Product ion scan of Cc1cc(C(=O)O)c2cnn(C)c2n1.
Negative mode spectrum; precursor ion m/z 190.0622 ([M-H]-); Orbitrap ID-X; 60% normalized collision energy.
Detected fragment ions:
65.014 = 14%
78.035 = 6%
89.014 = 5%
96.045 = 32%
104.038 = 32%
110.061 = 6%
116.025 = 100% = C6H2N3-
119.061 = 7%
120.020 = 11%
131.048 = 50% = C7H5N3-
134.035 = 14% = C6H4N3O-
146.072 = 54% = C8H8N3-
